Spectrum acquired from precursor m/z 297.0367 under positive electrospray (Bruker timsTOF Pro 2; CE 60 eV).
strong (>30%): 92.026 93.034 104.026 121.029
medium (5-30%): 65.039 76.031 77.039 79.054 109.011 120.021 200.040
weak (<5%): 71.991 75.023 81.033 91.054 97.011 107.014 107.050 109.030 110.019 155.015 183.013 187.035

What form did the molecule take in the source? [M+H]+
Which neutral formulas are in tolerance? C12H12N2O3S2 (+1.7 ppm), C17H9FO2S (-4.4 ppm), C14H13ClO3S (+6.9 ppm); 74 CHNOPSFCl formulas within 10 ppm
Which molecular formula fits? C12H12N2O3S2
Q: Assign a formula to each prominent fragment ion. 109.011 C6H5S+, 104.026 C7H4O+, 79.054 C6H7+, 77.039 C6H5+, 76.031 C6H4+
Diagnostic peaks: 77.039 = phenyl
Which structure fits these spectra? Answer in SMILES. Cc1cnc(NC(=O)c2ccc(S(C)(=O)=O)cc2)s1
